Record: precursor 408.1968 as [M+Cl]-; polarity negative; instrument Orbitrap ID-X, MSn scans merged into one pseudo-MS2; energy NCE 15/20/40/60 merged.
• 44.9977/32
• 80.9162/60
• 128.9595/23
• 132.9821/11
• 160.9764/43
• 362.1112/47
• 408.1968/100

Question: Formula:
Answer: C20H28FN5O
